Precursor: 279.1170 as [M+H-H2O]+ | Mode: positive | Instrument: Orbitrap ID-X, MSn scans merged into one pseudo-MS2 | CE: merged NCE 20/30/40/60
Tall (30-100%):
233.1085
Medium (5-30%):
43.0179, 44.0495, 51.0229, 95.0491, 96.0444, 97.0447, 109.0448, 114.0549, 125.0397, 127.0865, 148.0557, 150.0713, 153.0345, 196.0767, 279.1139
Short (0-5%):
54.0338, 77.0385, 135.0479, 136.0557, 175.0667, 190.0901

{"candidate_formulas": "C11H21FN2O4S (-1.1 ppm), C9H15F3N6O2 (-1.9 ppm), C12H14F2N6O (+1.9 ppm), C14H20N2O3S (+2.8 ppm), C12H25O4PS (-2.8 ppm); 17 CHNOPSFCl formulas within 5 ppm", "formula": "C14H20N2O3S", "precursor_ion": "C14H19N2O2S+"}
